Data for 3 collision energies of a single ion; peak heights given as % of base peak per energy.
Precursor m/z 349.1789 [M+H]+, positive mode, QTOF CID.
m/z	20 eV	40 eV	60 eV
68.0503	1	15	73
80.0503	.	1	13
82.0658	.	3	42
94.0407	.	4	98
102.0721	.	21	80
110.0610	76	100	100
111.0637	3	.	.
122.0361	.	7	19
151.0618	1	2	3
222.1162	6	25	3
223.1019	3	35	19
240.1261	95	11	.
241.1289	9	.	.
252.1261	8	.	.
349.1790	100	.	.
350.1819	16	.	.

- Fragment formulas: 240.1261 C10H15FN5O+; 222.1162 C10H13FN5+; 102.0721 C5H9FN+; 82.0658 C5H8N+; 68.0503 C4H6N+
- What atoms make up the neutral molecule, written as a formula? C16H21FN6O2
- Putative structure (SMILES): Cc1noc(C)c1CN1CC(F)CC1CNC(=O)c1nccnc1N
